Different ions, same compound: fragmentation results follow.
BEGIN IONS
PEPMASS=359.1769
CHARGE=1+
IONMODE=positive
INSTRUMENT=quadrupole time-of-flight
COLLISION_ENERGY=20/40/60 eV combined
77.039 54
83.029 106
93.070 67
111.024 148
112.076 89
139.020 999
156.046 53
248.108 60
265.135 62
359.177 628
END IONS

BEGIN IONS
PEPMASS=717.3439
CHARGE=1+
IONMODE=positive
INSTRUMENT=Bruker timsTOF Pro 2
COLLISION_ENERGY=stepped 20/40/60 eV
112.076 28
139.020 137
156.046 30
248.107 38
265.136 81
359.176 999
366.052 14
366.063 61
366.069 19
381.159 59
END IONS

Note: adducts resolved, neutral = 358.1696 from 359.1769 as [M+H]+; 358.1683 from 717.3439 as [2M+H]+.
- Identify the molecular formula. C20H23FN2O3
- Main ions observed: from the [2M+H]+ precursor, 359.176 C20H24FN2O3+, 156.046 C7H7FNO2+
- SMILES: C1(NC(=O)C2CC23CC3)CC2(CCN(C(=O)c3cc(O)ccc3F)C2)C1
- Compound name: N-[6-(2-fluoro-5-hydroxybenzoyl)-6-azaspiro[3.4]octan-2-yl]spiro[2.2]pentane-1-carboxamide
